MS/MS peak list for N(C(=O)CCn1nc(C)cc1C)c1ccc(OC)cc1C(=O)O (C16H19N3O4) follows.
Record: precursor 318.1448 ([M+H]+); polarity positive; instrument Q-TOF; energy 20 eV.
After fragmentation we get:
large (>30%): 151.087. medium (5-30%): 97.077 204.066 150.056 318.146 222.077.
